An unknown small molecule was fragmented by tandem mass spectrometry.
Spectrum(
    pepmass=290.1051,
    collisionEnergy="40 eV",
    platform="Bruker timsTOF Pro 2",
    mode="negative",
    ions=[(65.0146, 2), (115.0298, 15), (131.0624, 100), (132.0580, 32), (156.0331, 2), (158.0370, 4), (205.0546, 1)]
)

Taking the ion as [M-H]-, the neutral mass is 290.1051 + 1.0073 = 291.1124 Da.
Accurate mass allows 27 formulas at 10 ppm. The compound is C16H13N5O (+1.3 ppm, 13 rings plus double bonds).
Explained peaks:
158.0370 C8H4N3O-, loss of C8H8N2
132.0580 C7H6N3-, loss of C9H6N2O
131.0624 C8H7N2-, loss of C8H5N3O
115.0298 C7H3N2-, loss of C9H9N3O
Rough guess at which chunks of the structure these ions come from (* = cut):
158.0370 *C(=O)c1cnn2ccc(C)nc12
132.0580 *c1cnn2ccc(C)nc12
131.0624 *Nc1cc(C#N)ccc1C
115.0298 *Nc1cc(C#N)ccc1*
Taken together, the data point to Cc1ccn2ncc(C(=O)Nc3cc(C#N)ccc3C)c2n1 (C16H13N5O).
Exact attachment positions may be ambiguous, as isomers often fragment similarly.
